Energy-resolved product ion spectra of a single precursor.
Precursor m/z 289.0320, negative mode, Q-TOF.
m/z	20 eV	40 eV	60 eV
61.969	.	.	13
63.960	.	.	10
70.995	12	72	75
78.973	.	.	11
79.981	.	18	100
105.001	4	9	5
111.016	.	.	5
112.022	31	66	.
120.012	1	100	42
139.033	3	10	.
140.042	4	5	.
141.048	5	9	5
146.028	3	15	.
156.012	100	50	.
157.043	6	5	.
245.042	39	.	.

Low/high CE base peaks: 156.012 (C6H6NO2S-) / 79.981 (H2NO2S-).
Which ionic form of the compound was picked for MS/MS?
[M-H]-
Which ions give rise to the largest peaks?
245.042 C9H13N2O2S2-; 156.012 C6H6NO2S-; 146.028 C5H8NO2S-; 120.012 C3H6NO2S-; 112.022 C5H6NS-; 79.981 H2NO2S-; 78.973 HNO2S-; 70.995 C3H3S-
From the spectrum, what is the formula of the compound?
C10H14N2O4S2
What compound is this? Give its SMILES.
Cc1sc(CCNS(=O)(=O)C2CC2)nc1C(=O)O
